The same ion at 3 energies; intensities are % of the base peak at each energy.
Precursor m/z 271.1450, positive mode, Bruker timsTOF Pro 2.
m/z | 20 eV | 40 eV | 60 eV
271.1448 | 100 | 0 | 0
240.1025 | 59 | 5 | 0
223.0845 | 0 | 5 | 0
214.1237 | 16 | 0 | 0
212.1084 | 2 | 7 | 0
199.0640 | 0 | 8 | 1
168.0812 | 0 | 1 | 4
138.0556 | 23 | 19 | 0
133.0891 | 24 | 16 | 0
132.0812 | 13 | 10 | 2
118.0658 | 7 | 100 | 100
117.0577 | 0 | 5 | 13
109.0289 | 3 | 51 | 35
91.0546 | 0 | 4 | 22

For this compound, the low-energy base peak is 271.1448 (C16H19N2O2+) and the high-energy base peak is 118.0658 (C8H8N+).
ADDUCT: [M+H]+
FORMULA: C16H18N2O2
SMILES: CNC(=O)c1occc1CN1c2ccccc2CC1C
